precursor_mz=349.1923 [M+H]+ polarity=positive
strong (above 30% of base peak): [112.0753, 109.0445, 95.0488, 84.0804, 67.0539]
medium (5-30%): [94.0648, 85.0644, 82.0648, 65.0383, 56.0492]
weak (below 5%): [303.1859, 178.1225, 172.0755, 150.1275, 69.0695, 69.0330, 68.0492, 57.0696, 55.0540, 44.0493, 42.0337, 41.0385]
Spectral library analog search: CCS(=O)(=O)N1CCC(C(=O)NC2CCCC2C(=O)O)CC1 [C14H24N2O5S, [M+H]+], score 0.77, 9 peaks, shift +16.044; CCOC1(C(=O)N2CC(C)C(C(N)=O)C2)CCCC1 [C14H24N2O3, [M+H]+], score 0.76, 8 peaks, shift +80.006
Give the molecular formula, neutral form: C19H25FN2O3
Notable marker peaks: 109.0445 = fluorobenzyl; 84.0804 = tetrahydropyridinium (piperidine type)
Identify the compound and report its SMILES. O=C(NCc1ccc(F)cc1)C1CCN(C(=O)C2(O)CCCC2)CC1
MS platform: Orbitrap ID-X
CE: NCE 60
